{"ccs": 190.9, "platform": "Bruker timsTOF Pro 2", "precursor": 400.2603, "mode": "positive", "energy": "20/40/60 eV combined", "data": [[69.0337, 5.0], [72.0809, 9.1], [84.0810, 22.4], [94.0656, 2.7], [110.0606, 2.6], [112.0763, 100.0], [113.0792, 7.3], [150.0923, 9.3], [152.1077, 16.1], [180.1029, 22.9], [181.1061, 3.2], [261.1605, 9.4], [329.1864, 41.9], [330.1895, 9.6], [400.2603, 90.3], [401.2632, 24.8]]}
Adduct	[M+H]+
Formula	C23H33N3O3
Name	1-cyclopropanecarbonyl-N-[2-(3-methoxyphenyl)-2-(pyrrolidin-1-yl)ethyl]piperidine-4-carboxamide
Smiles	c1(C(CNC(=O)C2CCN(C(=O)C3CC3)CC2)N2CCCC2)cccc(OC)c1
